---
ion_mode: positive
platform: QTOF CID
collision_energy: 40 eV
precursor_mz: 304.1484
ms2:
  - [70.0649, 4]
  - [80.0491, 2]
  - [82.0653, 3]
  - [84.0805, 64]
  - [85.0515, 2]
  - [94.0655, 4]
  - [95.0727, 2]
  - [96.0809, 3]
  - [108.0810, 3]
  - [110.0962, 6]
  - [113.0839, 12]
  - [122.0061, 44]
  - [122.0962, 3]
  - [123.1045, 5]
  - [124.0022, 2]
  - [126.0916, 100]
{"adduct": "[M+H]+", "formula": "C16H21N3OS", "smiles": "CC(=O)N(CC1CCCN1Cc1cc(C#N)cs1)C1CC1"}
